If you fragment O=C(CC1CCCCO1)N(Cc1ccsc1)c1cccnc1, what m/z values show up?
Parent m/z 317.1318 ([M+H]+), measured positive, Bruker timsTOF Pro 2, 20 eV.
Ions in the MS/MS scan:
85.065 4 C5H9O+
97.011 75 C5H5S+
191.064 78 C10H11N2S+
317.133 100 C17H21N2O2S+
Ion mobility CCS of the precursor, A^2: 179.0
